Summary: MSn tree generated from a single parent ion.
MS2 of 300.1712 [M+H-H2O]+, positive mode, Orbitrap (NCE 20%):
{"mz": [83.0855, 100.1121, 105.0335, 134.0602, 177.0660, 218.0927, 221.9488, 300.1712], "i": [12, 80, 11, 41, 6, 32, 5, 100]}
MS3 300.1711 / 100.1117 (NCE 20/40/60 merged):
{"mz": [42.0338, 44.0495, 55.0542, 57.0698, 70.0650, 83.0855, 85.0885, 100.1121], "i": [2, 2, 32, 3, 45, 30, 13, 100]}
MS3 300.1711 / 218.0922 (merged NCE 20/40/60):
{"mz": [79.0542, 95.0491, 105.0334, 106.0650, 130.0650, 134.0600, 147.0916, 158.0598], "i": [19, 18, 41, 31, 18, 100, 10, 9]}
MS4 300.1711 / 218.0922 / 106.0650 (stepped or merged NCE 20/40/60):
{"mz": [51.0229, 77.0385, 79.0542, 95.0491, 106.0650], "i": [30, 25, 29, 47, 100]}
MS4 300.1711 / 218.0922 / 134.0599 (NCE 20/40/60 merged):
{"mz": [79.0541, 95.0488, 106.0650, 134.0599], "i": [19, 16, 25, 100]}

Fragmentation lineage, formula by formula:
C17H22N3O2+, minus C11H8N2O2 gives C6H14N+
C17H22N3O2+, minus C6H10 gives C11H12N3O2+, minus C4H4N2O2 gives C7H8N+
Formula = C17H23N3O3
Smiles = Cc1noc(-c2ccccc2)c1NC(=O)NC(C)(C)C(C)(C)O
Name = 3-(3-hydroxy-2,3-dimethylbutan-2-yl)-1-(3-methyl-5-phenyl-1,2-oxazol-4-yl)urea
